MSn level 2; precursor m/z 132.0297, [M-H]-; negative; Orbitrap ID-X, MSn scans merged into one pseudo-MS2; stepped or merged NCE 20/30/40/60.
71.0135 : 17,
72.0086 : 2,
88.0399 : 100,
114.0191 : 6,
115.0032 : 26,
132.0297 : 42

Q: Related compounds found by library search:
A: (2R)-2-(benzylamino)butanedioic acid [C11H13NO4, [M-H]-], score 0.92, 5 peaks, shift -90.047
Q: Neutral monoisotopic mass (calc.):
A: 133.0375
Q: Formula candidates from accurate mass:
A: C4H7NO4 (-4.0 ppm)
Q: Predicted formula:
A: C4H7NO4
Q: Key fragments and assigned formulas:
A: 115.0032 C4H3O4-; 114.0191 C4H4NO3-; 88.0399 C3H6NO2-; 71.0135 C3H3O2-
Q: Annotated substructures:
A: carboxylic acid; primary amine
Q: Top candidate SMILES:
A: NC(CC(=O)O)C(=O)O
